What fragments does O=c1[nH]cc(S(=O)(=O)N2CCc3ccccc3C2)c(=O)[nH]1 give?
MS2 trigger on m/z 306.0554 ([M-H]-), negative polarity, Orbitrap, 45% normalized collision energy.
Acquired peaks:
- Dominant (above 30% of base peak): 110.0114 [C4H2N2O2-], 41.9980 [CNO-]
- Intermediate (5-30%): 306.0541 [C13H12N3O4S-], 236.0373, 173.9730 [C4H2N2O4S-], 126.0062, 82.0165 [C3H2N2O-], 60.9747
- Minor (below 5%): 172.9653 [C4HN2O4S-], 111.0192 [C4H3N2O2-]
